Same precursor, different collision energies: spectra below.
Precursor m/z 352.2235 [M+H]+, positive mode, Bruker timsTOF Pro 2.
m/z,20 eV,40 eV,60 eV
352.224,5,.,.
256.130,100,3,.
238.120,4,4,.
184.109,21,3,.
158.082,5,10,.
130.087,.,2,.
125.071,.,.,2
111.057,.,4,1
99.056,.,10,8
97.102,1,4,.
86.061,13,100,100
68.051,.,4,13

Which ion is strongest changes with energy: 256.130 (C11H18N3O4+) at the low end, 86.061 (C4H8NO+) at the high end.
Fragments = 256.130 C11H18N3O4+; 184.109 C8H14N3O2+; 86.061 C4H8NO+; 68.051 C4H6N+
Formula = C18H29N3O4
Smiles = C(C)c1nnc(C2CC(O)CN2C(=O)C(C)OC2CCCCCC2)o1
